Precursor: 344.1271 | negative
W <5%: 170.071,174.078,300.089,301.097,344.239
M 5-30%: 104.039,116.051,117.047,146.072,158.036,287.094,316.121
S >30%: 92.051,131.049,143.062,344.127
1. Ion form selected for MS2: [M-H]-
2. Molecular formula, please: C18H15N7O
3. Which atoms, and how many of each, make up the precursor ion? C18H14N7O-
4. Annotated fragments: 143.062 C9H7N2-; 92.051 C6H6N-
5. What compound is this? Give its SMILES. Cn1nnnc1-c1cccc(NC(=O)c2cnn(-c3ccccc3)c2)c1
6. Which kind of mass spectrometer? Bruker timsTOF Pro 2
7. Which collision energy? stepped 20/40/60 eV
8. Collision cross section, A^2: 188.8
